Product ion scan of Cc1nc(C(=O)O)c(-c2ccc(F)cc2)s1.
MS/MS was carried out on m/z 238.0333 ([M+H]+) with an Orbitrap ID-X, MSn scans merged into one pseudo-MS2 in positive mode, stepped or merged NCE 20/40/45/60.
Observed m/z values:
57.013 → 30 | 58.995 → 9 | 81.013 → 11 | 107.029 → 100 | 151.001 → 80 | 178.996 → 4 | 192.028 → 10 C10H7FNS+ | 238.033 → 78 C11H9FNO2S+
